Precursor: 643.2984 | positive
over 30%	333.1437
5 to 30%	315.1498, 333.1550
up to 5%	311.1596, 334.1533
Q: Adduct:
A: [2M+Na]+
Q: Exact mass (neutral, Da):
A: 310.1542
Q: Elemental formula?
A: C16H18N6O
Q: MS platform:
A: Bruker timsTOF Pro 2
Q: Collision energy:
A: 20 eV
Q: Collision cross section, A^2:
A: 254.1
